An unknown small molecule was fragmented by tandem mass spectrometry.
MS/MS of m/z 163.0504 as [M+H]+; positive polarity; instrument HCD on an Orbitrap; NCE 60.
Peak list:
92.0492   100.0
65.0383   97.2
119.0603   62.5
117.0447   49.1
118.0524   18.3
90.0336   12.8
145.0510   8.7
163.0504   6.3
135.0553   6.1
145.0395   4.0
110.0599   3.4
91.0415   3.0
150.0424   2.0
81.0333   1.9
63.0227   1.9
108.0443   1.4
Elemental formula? C8H6N2O2
2D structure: O=C(O)c1ccc2nc[nH]c2c1
